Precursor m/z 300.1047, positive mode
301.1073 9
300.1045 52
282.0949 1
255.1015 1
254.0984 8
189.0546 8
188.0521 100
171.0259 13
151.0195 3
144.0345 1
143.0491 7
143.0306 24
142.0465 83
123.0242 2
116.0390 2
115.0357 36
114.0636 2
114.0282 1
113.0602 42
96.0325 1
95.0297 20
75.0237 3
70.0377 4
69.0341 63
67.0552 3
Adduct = [M+H]+
Formula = C14H15F2NO4
Fragments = 188.0521 C8H8F2NO2+, 171.0259 C8H5F2O2+, 143.0306 C7H5F2O+, 142.0465 C7H6F2N+, 115.0357 C6H5F2+, 113.0602 C6H9O2+, 95.0297 C6H4F+, 69.0341 C4H5O+
Smiles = O=C(CC1CCOC1)NC(C(=O)O)c1cc(F)ccc1F
Instrument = Bruker timsTOF Pro 2
Collision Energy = 20/40/60 eV combined
Ccs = 166.1
